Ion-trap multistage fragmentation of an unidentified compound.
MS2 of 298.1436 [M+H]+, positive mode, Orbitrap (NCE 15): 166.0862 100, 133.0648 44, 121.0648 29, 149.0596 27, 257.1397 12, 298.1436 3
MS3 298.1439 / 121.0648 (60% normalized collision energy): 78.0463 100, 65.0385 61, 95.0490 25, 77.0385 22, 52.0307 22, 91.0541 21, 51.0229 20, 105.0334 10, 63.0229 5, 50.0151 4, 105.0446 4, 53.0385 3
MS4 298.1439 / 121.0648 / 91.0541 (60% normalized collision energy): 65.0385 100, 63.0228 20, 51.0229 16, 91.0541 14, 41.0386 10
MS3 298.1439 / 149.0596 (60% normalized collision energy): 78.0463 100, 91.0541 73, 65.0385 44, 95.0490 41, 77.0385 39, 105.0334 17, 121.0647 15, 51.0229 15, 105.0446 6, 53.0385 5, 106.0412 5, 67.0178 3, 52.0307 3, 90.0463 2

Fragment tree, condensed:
C18H20NO3+, minus C10H11NO2 gives C8H9O+, minus CH2O gives C7H7+
C18H20NO3+, minus C9H11NO gives C9H9O2+
{"formula": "C18H19NO3", "smiles": "COc1cccc(CC(=O)NC2c3ccccc3CC2O)c1"}
